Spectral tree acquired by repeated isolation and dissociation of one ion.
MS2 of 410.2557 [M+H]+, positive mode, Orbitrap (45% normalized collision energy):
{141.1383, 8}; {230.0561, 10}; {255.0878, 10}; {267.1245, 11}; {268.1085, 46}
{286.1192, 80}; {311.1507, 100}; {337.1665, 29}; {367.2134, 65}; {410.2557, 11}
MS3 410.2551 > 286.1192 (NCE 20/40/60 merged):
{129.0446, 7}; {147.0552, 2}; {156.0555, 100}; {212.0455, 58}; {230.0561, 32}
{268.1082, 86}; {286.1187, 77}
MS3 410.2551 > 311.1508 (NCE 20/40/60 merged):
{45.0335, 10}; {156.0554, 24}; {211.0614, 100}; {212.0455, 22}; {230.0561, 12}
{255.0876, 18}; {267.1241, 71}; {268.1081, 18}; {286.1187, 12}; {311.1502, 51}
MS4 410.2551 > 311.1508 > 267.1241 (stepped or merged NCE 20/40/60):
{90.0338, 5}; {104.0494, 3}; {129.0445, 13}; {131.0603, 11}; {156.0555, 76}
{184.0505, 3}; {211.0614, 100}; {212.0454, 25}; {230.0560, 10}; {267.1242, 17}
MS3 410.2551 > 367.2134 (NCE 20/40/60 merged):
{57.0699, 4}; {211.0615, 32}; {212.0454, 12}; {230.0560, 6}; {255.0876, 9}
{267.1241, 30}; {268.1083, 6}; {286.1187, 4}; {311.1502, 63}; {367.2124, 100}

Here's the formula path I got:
C23H32N5O2+ -(C5H18NO2)-> C18H14N4+
C23H32N5O2+ -(C6H13N)-> C17H19N4O2+ -(C2H4O)-> C15H15N4O+
C23H32N5O2+ -(C2H5N)-> C21H27N4O2+
Provide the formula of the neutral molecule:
C23H31N5O2
Can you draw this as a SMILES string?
CC(C)CN1CCN(C(=O)c2cc3c(=O)n(CC(C)C)c4ccccc4n3n2)CC1
What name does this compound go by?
5-(2-METHYLPROPYL)-2-[4-(2-METHYLPROPYL)PIPERAZINE-1-CARBONYL]-4H,5H-PYRAZOLO[1,5-A]QUINOXALIN-4-ONE
